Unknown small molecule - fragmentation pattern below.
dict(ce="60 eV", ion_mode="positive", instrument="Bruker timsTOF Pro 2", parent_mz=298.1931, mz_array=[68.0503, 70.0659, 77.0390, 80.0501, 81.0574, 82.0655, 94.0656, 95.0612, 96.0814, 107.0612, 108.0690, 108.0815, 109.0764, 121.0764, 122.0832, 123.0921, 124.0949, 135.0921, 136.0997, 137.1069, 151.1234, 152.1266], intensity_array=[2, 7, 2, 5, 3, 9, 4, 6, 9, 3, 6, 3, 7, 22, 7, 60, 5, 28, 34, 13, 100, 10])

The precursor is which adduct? [M+H]+. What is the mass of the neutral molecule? 297.1853. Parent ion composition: C15H25FN3O2+. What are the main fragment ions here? 151.1234 C9H15N2+, 136.0997 C8H12N2+, 135.0921 C8H11N2+, 123.0921 C7H11N2+, 121.0764 C7H9N2+, 96.0814 C6H10N+, 82.0655 C5H8N+, 70.0659 C4H8N+. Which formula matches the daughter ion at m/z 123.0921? C7H11N2+. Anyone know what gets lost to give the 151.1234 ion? C6H10FNO2. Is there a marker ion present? 70.0659 = pyrrolinium (proline/pyrrolidine immonium). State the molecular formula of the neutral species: C15H24FN3O2. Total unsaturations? 5. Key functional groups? amide; alcohol; pyrrolidine; pyrazole. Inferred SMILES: CCc1nn(C)c(CC)c1CC(=O)N1CC(F)CC1CO.
